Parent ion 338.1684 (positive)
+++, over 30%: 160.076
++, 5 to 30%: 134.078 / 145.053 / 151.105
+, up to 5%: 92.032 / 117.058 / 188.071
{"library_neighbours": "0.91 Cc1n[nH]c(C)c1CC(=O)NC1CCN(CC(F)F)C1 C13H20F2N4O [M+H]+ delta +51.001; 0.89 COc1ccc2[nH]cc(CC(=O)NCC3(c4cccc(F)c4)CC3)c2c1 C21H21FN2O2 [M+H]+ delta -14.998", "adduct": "[M+H]+", "candidate_formulas": "C17H21F2N3O2 (+2.8 ppm), C14H25F2N3O2S (-7.2 ppm), C12H19F4N7 (-8.0 ppm); 35 CHNOPSFCl formulas within 10 ppm", "formula": "C17H21F2N3O2", "precursor_ion": "C17H22F2N3O2+", "fragments": "188.071 C11H10NO2+; 151.105 C6H13F2N2+; 134.078 C6H10F2N+", "smiles": "COc1ccc2[nH]cc(CC(=O)NC3CCN(CC(F)F)C3)c2c1", "instrument": "Bruker timsTOF Pro 2", "collision_energy": "40 eV", "ccs": "179.0"}
